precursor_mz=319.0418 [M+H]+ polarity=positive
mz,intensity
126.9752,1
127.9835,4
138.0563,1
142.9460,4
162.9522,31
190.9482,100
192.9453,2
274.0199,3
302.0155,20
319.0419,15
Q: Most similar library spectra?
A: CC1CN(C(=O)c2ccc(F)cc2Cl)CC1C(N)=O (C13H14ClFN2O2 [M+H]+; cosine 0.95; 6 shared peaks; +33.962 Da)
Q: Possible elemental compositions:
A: C8H10ClF3N4O4 (+0.8 ppm), C13H13Cl2FN2O2 (+2.2 ppm), C10H17F2O3PS2 (+6.4 ppm), C13H12F2O5S (-8.9 ppm), C9H8F6N4S (-9.0 ppm); 93 CHNOPSFCl formulas within 10 ppm
Q: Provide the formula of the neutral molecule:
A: C13H13Cl2FN2O2
Q: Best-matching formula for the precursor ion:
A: C13H14Cl2FN2O2+
Q: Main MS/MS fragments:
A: 302.0155 C13H11Cl2FNO2+; 190.9482 C7H2Cl2FO+; 162.9522 C6H2Cl2F+
Q: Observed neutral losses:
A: H3N (ammonia) to 302.0155
Q: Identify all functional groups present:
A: amide; benzene ring; pyrrolidine; aryl fluoride; aryl chloride
Q: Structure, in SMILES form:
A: CC1CN(C(=O)c2cc(F)c(Cl)cc2Cl)CC1C(N)=O
Q: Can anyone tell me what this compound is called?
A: (3S,4S)-1-(2,4-dichloro-5-fluorobenzoyl)-4-methylpyrrolidine-3-carboxamide
Q: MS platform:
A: Bruker timsTOF Pro 2
Q: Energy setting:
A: stepped 20/40/60 eV
Q: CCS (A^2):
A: 165.8
